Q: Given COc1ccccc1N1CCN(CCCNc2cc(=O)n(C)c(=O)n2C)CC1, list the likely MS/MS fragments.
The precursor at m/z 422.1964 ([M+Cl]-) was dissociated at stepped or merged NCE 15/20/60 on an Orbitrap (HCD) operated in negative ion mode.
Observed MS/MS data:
	(54.0345,60)
	(134.0609,36)
	(180.0773,88)
	(237.1349,29)
	(386.2179,999)
	(422.1953,67)
